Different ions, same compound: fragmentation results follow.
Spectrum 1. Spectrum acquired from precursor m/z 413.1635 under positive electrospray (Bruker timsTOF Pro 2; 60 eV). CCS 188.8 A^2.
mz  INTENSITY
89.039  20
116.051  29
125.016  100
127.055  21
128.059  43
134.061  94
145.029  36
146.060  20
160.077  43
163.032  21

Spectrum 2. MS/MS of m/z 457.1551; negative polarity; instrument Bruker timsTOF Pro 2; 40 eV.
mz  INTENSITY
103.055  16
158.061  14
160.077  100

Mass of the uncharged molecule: 412.1562 from 413.1635 as [M+H]+, 412.1569 from 457.1551 as [M+HCOO]-.
- Formula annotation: C23H25ClN2O3
- Peak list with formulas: from the [M+H]+ precursor, 160.077 C10H10NO+, 145.029 C9H5O2+, 134.061 C8H8NO+, 128.059 C5H8N2O2+, 125.016 C7H6Cl+
- Output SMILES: CN1CC(C(=O)NCC2(c3ccc(Cl)cc3)CCOCC2)c2ccccc2C1=O
- Which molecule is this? N-{[4-(4-chlorophenyl)oxan-4-yl]methyl}-2-methyl-1-oxo-1,2,3,4-tetrahydroisoquinoline-4-carboxamide
